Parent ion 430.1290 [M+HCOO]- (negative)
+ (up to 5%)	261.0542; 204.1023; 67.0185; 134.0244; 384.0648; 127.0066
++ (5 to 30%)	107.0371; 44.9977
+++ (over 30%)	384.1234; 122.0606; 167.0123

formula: C19H20ClN5O2
fragments: 384.1234 C19H19ClN5O2-, 261.0542 C12H10ClN4O-, 122.0606 C7H8NO-
neutral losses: CH2O2 (formic acid from the adduct) to 384.1234
groups: amide; methoxy; benzene ring; pyridine; piperidine; aryl chloride
name: 1-{8-CHLORO-[1,2,4]TRIAZOLO[4,3-A]PYRIDIN-3-YL}-N-(3-METHOXYPHENYL)PIPERIDINE-4-CARBOXAMIDE
smiles: n1nc(N2CCC(C(=O)Nc3cccc(OC)c3)CC2)n2cccc(Cl)c12
instrument: Orbitrap ID-X
collision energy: merged NCE 15/20/60
